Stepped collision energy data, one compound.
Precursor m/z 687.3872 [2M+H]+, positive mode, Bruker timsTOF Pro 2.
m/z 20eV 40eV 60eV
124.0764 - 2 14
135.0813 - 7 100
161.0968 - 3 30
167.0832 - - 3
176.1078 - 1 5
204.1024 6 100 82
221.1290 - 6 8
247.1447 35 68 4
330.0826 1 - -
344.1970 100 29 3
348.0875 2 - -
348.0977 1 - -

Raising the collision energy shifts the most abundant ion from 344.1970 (C19H26N3O3+) to 135.0813 (C9H11O+).
Question: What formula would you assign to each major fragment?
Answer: 344.1970 C19H26N3O3+; 247.1447 C14H19N2O2+; 204.1024 C12H14NO2+; 161.0968 C11H13O+; 135.0813 C9H11O+; 124.0764 C7H10NO+
Question: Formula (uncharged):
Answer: C19H25N3O3
Question: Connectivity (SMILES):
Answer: COc1ccc2c(c1)CCCN(C(=O)NC(C)c1c(C)noc1C)C2
